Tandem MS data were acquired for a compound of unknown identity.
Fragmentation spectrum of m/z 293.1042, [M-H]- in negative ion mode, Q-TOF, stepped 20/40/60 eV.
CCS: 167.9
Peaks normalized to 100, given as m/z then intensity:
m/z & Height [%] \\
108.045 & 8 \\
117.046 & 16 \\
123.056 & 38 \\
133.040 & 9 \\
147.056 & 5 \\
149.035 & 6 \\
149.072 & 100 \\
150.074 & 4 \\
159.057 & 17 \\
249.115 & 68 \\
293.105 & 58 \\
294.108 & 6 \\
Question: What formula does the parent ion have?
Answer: C16H13N4O2-
Question: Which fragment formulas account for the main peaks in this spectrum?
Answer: 249.115 C15H13N4-, 159.057 C9H7N2O-, 149.072 C8H9N2O-, 123.056 C6H7N2O-, 117.046 C7H5N2-
Question: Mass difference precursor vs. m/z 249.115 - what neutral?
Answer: CO2
Question: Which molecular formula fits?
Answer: C16H14N4O2
Question: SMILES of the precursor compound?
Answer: O1CCN(C(=O)c2cccc3cn[nH]c23)c2ccc(C)nc21
Question: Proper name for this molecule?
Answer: 7-{6-methyl-1H,2H,3H-pyrido[2,3-b][1,4]oxazine-1-carbonyl}-1H-indazole
